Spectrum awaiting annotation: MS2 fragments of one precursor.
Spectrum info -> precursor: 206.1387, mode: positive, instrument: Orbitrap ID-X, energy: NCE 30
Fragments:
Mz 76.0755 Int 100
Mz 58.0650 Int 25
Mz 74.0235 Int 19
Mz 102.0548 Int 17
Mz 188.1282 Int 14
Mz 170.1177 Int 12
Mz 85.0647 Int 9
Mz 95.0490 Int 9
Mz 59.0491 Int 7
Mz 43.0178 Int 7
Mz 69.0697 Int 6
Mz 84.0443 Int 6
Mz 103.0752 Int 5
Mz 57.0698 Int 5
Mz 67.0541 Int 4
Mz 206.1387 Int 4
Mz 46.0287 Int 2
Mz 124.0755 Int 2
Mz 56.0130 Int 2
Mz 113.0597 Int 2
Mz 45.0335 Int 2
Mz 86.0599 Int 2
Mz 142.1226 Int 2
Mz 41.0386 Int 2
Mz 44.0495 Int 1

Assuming [M+H]+, what neutral mass results? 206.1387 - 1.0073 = 205.1314 Da.
If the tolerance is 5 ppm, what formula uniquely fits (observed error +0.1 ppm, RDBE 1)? C9H19NO4
Diagnostic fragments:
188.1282 C9H18NO3+, loss of water (H2O)
170.1177 C9H16NO2+, loss of two waters (H4O2)
102.0548 C4H8NO2+, loss of C5H12O2
95.0490 C6H7O+, loss of C3H13NO3
85.0647 C5H9O+, loss of C4H11NO3
76.0755 C3H10NO+, loss of C6H10O3
74.0235 C2H4NO2+, loss of C7H16O2
59.0491 C3H7O+, loss of C6H13NO3
58.0650 C3H8N+, loss of C6H12O4
Fragment-to-structure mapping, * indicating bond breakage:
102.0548 *C(=O)NCCCO
76.0755 *NCCCO
74.0235 *NC(=O)C(*)O
59.0491 *CCCO
Any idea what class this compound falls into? Fatty amides
Solution: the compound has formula C9H19NO4 and SMILES CC(C)(CO)C(O)C(=O)NCCCO.
